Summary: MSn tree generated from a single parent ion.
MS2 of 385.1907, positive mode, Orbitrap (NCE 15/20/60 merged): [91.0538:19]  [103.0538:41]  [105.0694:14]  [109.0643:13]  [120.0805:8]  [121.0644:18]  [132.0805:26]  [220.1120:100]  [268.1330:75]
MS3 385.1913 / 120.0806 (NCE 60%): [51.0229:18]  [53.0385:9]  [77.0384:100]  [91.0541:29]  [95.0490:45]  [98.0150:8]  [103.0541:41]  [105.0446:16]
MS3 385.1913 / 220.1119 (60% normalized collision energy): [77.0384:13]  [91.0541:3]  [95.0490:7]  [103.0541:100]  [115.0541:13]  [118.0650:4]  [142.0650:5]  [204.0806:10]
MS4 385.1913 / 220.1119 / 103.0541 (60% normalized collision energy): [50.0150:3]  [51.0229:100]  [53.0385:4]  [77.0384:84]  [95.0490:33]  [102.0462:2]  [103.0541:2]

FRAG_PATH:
C25H25N2O2+, minus C17H15NO2 gives C8H10N+
C25H25N2O2+, minus C9H11NO2 gives C16H14N+, minus C8H7N gives C8H7+
{"adduct": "[M+H]+", "formula": "C25H24N2O2", "smiles": "Cc1cccc(OCC(=O)NCC(c2ccccc2)c2c[nH]c3ccccc23)c1", "name": "N-[2-(1H-indol-3-yl)-2-phenylethyl]-2-(3-methylphenoxy)acetamide"}
